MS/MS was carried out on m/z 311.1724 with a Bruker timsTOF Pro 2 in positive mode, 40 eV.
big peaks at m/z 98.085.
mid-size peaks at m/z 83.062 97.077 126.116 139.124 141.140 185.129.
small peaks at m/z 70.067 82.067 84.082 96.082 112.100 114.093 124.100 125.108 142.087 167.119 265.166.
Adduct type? [M+H]+. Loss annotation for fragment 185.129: C5H6N2O2. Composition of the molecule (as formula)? C14H22N4O4. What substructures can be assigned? carboxylic acid; amide; tertiary amine; piperazine. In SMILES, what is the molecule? CCC(C(=O)O)N1CCN(CC(=O)Nc2cc(C)on2)CC1. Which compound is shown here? 2-(4-{[(5-methyl-1,2-oxazol-3-yl)carbamoyl]methyl}piperazin-1-yl)butanoic acid.
